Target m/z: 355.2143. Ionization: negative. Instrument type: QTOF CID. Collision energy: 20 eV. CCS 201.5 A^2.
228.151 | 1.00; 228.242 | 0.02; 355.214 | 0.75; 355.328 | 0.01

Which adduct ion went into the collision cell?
[M-H]-
How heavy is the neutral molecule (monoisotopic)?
356.2212
Candidate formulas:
C20H28N4O2 (+1.0 ppm), C17H32ClF3N2 (+2.7 ppm), C14H30F2N4O4 (-5.4 ppm), C12H29FN6O5 (+9.1 ppm); 34 CHNOPSFCl formulas within 10 ppm
Deduce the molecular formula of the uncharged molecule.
C20H28N4O2
Label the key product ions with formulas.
228.151 C14H18N3-
Interpret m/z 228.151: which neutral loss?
C6H9NO2
Tentative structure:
Cc1cccc(-n2nc(C(C)(C)C)cc2NC(=O)NC2CCOCC2)c1
